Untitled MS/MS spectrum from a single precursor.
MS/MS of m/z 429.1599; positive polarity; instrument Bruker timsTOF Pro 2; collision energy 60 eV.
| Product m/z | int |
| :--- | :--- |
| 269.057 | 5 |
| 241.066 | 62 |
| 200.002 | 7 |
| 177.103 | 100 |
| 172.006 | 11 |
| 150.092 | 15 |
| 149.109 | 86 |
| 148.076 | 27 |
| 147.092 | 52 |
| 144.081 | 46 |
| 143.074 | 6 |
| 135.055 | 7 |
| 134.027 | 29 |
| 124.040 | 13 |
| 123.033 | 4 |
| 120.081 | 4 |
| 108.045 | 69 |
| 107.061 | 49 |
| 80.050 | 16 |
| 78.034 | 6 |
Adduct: [M+H]+
Formula: C21H24N4O4S
Smiles: O=C(Cn1cc(S(=O)(=O)N2CCCC2)ccc1=O)NCCc1c[nH]c2ccccc12
